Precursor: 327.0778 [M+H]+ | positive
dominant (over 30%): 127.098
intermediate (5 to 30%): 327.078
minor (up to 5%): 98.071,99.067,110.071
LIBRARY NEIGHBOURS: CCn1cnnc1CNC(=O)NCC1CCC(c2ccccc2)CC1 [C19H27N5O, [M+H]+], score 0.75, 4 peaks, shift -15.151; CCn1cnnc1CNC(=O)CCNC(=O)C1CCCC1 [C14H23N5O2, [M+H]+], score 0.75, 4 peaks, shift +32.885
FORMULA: C14H16Cl2N4O
PRECURSOR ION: C14H17Cl2N4O+
FRAGMENTS: 127.098 C5H11N4+; 110.071 C5H8N3+; 98.071 C4H8N3+
SMILES: CCn1cnnc1CNC(=O)CCc1cccc(Cl)c1Cl
NAME: 3-(2,3-dichlorophenyl)-N-[(4-ethyl-4H-1,2,4-triazol-3-yl)methyl]propanamide
INSTRUMENT: Bruker timsTOF Pro 2
COLLISION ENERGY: 20 eV
CCS: 162.9
